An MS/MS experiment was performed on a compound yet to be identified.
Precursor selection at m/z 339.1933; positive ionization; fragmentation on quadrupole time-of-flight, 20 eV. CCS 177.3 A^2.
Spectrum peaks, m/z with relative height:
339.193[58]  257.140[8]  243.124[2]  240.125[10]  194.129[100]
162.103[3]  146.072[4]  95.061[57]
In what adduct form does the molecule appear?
[M+H]+
Based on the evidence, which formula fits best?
C18H22N6O
Annotated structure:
c1(CN2CC(OC)CC2c2nc(-c3cccnc3)c[nH]2)cnn(C)c1
Name:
3-{2-[(2S,4R)-4-methoxy-1-[(1-methyl-1H-pyrazol-4-yl)methyl]pyrrolidin-2-yl]-1H-imidazol-4-yl}pyridine
